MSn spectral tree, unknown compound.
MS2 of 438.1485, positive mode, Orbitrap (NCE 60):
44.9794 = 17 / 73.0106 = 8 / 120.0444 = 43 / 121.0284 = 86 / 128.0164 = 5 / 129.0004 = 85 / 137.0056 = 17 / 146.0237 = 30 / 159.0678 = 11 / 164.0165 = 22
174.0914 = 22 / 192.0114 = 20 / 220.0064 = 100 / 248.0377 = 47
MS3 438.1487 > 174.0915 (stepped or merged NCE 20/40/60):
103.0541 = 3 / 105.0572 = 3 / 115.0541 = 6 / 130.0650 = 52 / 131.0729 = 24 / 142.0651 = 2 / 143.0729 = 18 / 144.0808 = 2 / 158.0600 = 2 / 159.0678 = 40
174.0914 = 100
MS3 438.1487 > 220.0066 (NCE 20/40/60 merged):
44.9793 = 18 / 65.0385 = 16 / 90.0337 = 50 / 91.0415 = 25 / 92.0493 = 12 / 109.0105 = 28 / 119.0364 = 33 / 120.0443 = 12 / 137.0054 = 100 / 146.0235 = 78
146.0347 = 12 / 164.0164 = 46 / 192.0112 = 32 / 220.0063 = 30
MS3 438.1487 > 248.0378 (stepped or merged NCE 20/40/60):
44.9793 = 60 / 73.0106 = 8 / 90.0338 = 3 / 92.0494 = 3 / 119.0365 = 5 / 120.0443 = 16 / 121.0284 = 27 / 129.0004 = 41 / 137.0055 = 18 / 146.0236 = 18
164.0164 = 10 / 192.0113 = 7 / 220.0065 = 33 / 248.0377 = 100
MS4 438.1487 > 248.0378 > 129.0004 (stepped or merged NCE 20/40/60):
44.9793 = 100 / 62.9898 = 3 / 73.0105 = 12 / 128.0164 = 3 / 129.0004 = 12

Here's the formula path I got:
C23H24N3O4S+ -(C12H12N2O3S)-> C11H12NO+
C23H24N3O4S+ -(C13H18N2O)-> C10H6NO3S+
C23H24N3O4S+ -(C11H14N2O)-> C12H10NO3S+ -(C7H5NO)-> C5H5O2S+
Q: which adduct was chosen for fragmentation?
[M+H]+
Composition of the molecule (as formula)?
C23H23N3O4S
Which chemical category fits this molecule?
Benzenoids > Benzene and substituted derivatives
What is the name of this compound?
N-(4-{[2-(5-METHOXY-1H-INDOL-3-YL)ETHYL]CARBAMOYL}PHENYL)-5,6-DIHYDRO-1,4-OXATHIINE-2-CARBOXAMIDE
Structure, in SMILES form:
COc1ccc2[nH]cc(CCNC(=O)c3ccc(NC(=O)C4=CSCCO4)cc3)c2c1
